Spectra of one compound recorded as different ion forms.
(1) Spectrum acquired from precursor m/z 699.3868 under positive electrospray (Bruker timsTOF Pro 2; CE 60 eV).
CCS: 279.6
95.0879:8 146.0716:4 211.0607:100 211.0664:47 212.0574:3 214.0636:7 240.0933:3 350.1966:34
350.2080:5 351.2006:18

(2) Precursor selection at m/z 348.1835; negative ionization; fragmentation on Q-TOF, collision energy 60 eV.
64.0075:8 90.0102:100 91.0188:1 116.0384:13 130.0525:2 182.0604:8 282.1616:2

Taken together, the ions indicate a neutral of 349.1898 from 699.3868 as [2M+H]+; 349.1908 from 348.1835 as [M-H]-.
{"formula": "C20H23N5O", "fragments": "from the [M-H]- precursor, 90.0102 C4N3-; 64.0075 C3N2-", "smiles": "N#Cc1cnn(-c2ccc(C(=O)N3CCCC3C3CCCC3)cc2)c1N", "name": "5-amino-1-[4-(2-cyclopentylpyrrolidine-1-carbonyl)phenyl]-1H-pyrazole-4-carbonitrile"}
